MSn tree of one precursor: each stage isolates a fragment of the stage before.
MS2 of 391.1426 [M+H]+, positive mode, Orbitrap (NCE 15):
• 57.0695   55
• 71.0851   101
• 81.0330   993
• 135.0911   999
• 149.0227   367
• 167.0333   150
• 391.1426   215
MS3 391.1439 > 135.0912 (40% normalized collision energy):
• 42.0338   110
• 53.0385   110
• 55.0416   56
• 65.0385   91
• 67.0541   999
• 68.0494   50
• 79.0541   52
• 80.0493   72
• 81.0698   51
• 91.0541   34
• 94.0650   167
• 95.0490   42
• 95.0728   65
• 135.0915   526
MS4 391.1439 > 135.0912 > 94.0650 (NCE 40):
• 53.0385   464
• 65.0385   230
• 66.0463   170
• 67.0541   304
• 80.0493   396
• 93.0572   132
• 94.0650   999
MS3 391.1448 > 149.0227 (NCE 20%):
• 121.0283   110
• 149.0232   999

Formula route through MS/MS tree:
C18H23N4O4S+ -(C10H12N2O4S)-> C8H11N2+ -(C2H3N)-> C6H8N+
Neutral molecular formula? C18H22N4O4S
Report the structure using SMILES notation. Cc1noc(C)c1S(=O)(=O)N(Cc1ccco1)Cc1nn(C)c2c1CCC2
